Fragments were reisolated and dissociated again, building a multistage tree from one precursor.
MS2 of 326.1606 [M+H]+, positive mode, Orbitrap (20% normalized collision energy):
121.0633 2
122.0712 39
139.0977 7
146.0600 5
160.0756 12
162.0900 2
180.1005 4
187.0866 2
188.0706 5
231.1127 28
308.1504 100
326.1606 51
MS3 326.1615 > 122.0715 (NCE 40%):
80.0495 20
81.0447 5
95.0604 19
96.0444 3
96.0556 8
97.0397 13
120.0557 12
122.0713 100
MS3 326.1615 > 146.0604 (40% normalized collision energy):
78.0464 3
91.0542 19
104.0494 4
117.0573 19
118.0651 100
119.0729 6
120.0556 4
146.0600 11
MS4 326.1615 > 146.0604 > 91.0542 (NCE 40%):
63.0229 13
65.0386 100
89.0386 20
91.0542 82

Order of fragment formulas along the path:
C17H20N5O2+ -(C11H12N2O2)-> C6H8N3+
C17H20N5O2+ -(C8H12N4O)-> C9H8NO+ -(C2HNO)-> C7H7+
- What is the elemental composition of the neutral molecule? C17H19N5O2
- Proposed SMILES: Cn1ccc2c(OCC(=O)NCCNc3ncccn3)cccc21
- Annotated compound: 2-[(1-methyl-1H-indol-4-yl)oxy]-N-[2-(2-pyrimidinylamino)ethyl]acetamide
